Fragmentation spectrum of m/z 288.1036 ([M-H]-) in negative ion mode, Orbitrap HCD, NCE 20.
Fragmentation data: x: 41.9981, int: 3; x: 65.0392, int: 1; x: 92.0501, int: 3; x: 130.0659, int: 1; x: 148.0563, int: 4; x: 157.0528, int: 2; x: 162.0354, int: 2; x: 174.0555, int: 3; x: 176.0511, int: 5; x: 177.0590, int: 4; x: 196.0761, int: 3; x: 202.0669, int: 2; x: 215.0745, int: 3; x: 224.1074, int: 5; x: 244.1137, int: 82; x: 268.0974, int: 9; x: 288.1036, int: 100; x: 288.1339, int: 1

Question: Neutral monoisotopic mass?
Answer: 289.1114
Question: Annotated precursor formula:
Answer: C16H15FNO3-
Question: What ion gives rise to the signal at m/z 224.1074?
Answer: C15H14NO-
Question: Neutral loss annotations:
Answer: FH (hydrogen fluoride) to 268.0974, CO2 (carbon dioxide) to 244.1137
Question: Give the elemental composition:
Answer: C16H16FNO3
Question: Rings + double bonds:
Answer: 9
Question: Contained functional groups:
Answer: carboxylic acid, amide, benzene ring, aryl fluoride
Question: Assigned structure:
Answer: O=C(O)c1ccc(F)c2c1CN(C(=O)C1CC=CC1)CC2
